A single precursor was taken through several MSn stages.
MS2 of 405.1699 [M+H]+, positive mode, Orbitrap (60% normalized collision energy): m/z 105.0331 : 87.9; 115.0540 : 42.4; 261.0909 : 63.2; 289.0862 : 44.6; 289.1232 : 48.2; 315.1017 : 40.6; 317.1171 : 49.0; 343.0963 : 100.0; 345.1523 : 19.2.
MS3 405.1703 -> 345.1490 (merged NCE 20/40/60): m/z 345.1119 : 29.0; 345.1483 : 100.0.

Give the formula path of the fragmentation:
C25H25O5+ -(C2H4O2)-> C23H21O3+
- Formula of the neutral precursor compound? C25H24O5
- Which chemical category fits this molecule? Prenylated neoflavonoids
- What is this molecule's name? MAB5
- Predicted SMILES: c12c(c(C(=O)C(C)CC)c(O)c3c(-c4ccccc4)cc(=O)oc13)OC(C)(C)C=C2
- Reported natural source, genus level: Mammea
